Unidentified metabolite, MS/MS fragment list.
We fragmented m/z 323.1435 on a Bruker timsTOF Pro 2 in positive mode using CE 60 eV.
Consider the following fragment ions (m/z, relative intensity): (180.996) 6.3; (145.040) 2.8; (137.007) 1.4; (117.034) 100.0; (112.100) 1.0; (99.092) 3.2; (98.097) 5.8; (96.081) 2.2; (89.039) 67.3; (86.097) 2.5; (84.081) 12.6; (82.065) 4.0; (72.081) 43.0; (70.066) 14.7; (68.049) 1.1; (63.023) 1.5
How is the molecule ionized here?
[M+H]+
Mass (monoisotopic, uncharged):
322.1351
Write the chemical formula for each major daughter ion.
117.034 C8H5O+, 89.039 C7H5+, 84.081 C5H10N+, 72.081 C4H10N+, 70.066 C4H8N+
What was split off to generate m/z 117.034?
C8H18N2O2S
So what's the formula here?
C16H22N2O3S
Enter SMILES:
C(C)C1CN(C)CCCN1S(=O)(=O)c1cccc2ccoc12
